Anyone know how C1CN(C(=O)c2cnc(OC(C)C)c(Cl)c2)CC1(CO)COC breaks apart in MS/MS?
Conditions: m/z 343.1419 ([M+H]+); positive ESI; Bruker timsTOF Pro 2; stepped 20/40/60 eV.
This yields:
- +++, > 30 %: 155.9855, 343.1421
- ++, 5–30 %: 72.9851, 96.0818, 127.9906, 146.1183, 198.0321, 301.0954
- +, ≤ 5 %: 99.9957, 128.1077
